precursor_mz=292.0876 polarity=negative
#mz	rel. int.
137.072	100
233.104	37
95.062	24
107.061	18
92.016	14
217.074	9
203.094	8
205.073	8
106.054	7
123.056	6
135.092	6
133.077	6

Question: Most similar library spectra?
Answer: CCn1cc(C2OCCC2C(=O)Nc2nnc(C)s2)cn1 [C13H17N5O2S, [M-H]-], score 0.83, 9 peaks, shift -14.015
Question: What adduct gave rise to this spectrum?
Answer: [M-H]-
Question: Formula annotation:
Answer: C12H15N5O2S
Question: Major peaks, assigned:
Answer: 137.072 C7H9N2O-; 123.056 C6H7N2O-; 107.061 C6H7N2-; 106.054 C6H6N2-; 95.062 C5H7N2-
Question: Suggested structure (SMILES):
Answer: n1csc(NC(=O)C2CCOC2c2cnn(CC)c2)n1
Question: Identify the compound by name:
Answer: (2S,3S)-2-(1-ethyl-1H-pyrazol-4-yl)-N-(1,3,4-thiadiazol-2-yl)oxolane-3-carboxamide
Question: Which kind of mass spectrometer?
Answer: Bruker timsTOF Pro 2
Question: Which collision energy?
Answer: 60 eV
Question: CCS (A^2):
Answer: 168.7
